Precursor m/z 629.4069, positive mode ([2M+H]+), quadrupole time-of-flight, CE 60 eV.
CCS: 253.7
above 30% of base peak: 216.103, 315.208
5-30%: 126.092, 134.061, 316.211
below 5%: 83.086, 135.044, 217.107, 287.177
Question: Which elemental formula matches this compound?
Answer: C19H26N2O2
Question: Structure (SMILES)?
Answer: Cc1cc(C(=O)N2CCCC(C)C2)ccc1NC(=O)C1CCC1
